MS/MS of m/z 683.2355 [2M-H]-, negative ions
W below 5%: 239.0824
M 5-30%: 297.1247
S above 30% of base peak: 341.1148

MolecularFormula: C18H18N2O5
Structure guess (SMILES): O=C(O)CC1COCCN1C(=O)c1ccc(Oc2cccnc2)cc1
Instrument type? Bruker timsTOF Pro 2
Collision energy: stepped 20/40/60 eV
Collision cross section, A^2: 249.8
